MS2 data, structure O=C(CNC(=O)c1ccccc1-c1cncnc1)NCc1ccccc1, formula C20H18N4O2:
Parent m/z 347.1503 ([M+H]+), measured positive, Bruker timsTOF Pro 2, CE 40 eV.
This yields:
large (>30%): 212.0819 [C12H10N3O+],183.0557 [C11H7N2O+]
medium (5-30%): 185.0712 [C11H9N2O+],158.0601,156.0446,155.0607 [C10H7N2+],128.0499 [C9H6N+],91.0545 [C7H7+]
CCS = 171.6
